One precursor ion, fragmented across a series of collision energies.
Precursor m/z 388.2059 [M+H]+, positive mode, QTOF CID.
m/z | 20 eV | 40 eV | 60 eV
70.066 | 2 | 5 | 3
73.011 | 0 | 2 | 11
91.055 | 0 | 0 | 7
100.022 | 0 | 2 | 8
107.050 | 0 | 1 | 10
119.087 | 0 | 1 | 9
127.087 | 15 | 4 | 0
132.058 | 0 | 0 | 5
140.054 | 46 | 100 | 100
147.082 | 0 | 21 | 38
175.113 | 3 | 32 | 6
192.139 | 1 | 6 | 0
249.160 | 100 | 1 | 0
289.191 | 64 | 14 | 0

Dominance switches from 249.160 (C14H21N2O2+) to 140.054 (C7H10NS+) across the collision energy range.
{"formula": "C21H29N3O2S", "smiles": "CCOc1ccc(C2CCCN2C(=O)CNC(C)(C)c2ncc(C)s2)cc1", "name": "1-[2-(4-ethoxyphenyl)pyrrolidin-1-yl]-2-{[2-(5-methyl-1,3-thiazol-2-yl)propan-2-yl]amino}ethan-1-one"}
